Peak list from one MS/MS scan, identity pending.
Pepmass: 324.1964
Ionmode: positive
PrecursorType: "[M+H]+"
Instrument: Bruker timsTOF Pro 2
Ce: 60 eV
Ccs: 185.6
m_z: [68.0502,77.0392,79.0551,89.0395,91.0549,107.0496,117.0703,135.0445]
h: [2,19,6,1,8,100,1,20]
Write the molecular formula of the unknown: C21H25NO2. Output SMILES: C(=O)(O)c1ccc(CN2CCC(c3ccccc3)C(CC)C2)cc1.
